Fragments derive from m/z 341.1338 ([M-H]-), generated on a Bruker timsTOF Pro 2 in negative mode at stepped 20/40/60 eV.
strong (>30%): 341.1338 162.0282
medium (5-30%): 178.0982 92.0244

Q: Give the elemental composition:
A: C14H17F3N6O
Q: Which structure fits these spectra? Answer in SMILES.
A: COCc1n[nH]c(C2CCCCN2c2nccc(C(F)(F)F)n2)n1
